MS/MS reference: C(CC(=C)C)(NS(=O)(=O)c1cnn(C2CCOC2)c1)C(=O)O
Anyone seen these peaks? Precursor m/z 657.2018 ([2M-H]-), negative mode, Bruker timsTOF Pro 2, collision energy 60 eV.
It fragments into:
107.0603, 5
137.0723, 12
201.0329, 100
242.0583, 31
